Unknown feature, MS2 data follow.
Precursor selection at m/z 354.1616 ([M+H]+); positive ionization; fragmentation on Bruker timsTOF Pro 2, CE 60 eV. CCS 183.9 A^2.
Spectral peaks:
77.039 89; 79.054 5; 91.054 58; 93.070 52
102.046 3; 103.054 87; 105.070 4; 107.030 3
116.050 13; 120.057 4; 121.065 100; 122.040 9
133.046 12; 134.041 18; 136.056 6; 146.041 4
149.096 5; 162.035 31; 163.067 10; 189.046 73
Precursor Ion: C20H21FN3O2+
Fragments: 189.046 C10H6FN2O+, 163.067 C9H8FN2+, 121.065 C8H9O+, 116.050 C8H6N+, 103.054 C8H7+, 93.070 C7H9+, 91.054 C7H7+, 77.039 C6H5+
Diagnostic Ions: 91.054 = benzyl/tropylium, 77.039 = phenyl
Formula: C20H20FN3O2
Rdbe: 12
Groups: amide, benzene ring, pyrazole, aryl fluoride
Smiles: CCOc1cccc(C(C)NC(=O)c2c[nH]nc2-c2ccccc2F)c1
